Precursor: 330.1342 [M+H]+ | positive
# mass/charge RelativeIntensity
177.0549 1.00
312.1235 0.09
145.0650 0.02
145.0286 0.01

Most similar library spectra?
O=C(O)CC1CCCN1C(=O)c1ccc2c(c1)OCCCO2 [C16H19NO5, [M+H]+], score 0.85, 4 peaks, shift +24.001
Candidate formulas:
C10H21ClFN5O4 (+1.0 ppm), C12H25Cl2N3O3 (-1.1 ppm), C15H20FNO6 (-1.6 ppm), C18H19NO5 (+1.8 ppm), C19H15N5O (-2.2 ppm); 20 CHNOPSFCl formulas within 5 ppm
What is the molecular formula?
C18H19NO5
What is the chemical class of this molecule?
Phenylpropanoids and polyketides > Cinnamic acids and derivatives > Hydroxycinnamic acids and derivatives
Functional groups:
amide, phenol, alcohol, methoxy, benzene ring
Elucidated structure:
COc1cc(C=CC(=O)NCC(O)c2ccc(O)cc2)ccc1O
Compound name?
N-trans-Feruloyloctopamine
Occurs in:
Solanum melongena, Caroxylon tetrandrum, Solanum tuberosum, Antidesma pentandrum, among others
Instrument:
Orbitrap ID-X
CE:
20% (normalized)
